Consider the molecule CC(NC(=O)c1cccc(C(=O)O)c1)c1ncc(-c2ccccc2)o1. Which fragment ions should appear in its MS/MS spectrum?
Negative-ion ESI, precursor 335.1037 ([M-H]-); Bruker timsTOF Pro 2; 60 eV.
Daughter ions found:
**dominant (30-100%)** 65.9985 102.0350 116.0505 126.0350 144.0461
**intermediate (5-30%)** 115.0430
**minor (0-5%)** 77.0405 117.0354
